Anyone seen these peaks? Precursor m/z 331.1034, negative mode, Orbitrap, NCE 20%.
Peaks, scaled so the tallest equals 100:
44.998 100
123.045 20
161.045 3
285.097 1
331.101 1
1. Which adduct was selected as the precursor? [M+HCOO]-
2. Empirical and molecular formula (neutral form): C13H18O7
3. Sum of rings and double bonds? 5
4. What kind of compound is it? Carbohydrates and carbohydrate conjugates
5. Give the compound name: Gastrodin
6. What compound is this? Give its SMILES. OCc1ccc(OC2OC(CO)C(O)C(O)C2O)cc1
